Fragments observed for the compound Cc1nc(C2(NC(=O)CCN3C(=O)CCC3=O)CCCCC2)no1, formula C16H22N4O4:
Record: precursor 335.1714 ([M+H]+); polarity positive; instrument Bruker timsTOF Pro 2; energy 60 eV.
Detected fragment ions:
77.039/26 (C6H5+)
79.055/74 (C6H7+)
81.070/100 (C6H9+)
96.081/15 (C6H10N+)
98.097/40 (C6H12N+)
106.066/20 (C7H8N+)
123.093/58 (C7H11N2+)
126.056/19 (C6H8NO2+)
CCS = 176.1
